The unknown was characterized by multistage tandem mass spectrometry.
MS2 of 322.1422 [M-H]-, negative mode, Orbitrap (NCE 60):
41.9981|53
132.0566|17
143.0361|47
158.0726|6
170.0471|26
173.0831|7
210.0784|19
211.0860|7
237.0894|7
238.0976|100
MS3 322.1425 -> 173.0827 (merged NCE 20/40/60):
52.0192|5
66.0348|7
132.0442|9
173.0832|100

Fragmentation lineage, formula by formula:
C16H16N7O- -(C7H7N3O)-> C9H9N4-
1. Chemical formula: C16H17N7O
2. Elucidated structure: O=C1NCCC1n1cc(Nc2nccn3nc(C4CC4)cc23)cn1
